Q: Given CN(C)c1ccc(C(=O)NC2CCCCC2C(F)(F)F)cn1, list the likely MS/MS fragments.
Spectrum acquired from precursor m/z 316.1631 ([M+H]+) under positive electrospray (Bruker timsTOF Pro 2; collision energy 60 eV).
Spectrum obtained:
78.034 18
79.042 13
80.049 42
94.065 10
106.029 12
107.061 22
108.068 18
121.040 8
121.076 96
122.048 44
123.056 87
123.092 11
135.056 100
148.087 10
149.072 12
150.067 29
151.074 38
151.087 9
164.082 25
166.098 61
